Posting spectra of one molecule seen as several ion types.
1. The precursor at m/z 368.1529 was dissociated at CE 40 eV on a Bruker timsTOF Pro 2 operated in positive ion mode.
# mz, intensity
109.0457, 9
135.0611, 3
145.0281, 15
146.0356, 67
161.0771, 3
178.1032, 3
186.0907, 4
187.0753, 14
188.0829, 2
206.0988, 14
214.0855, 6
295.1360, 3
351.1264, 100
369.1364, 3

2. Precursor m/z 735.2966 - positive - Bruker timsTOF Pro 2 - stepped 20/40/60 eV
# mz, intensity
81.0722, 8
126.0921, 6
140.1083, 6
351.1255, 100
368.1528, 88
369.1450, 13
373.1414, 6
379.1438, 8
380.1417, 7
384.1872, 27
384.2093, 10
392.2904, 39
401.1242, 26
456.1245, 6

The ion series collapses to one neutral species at 367.1456 from 368.1529 as [M+H]+; 367.1447 from 735.2966 as [2M+H]+.
Write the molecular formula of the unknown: C19H18FN5O2. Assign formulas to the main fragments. from the [2M+H]+ precursor, 351.1255 C19H16FN4O2+. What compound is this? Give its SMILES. NC(=O)c1cnn2c(C(=O)N3CCCC3Cc3ccc(F)cc3)ccnc12. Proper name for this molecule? 7-{2-[(4-fluorophenyl)methyl]pyrrolidine-1-carbonyl}pyrazolo[1,5-a]pyrimidine-3-carboxamide.
